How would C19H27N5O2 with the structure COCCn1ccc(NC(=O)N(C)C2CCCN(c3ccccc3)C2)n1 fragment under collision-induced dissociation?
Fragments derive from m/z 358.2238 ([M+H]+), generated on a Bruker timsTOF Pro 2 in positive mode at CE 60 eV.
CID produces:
+++ (>30%): 104.050, 132.081, 136.051, 158.097, 160.113
++ (5-30%): 77.040, 81.046, 106.066, 108.056, 110.036, 118.041, 118.066, 119.073, 130.066, 144.082, 145.089, 168.078
+ (<5%): 91.055, 93.045, 117.058
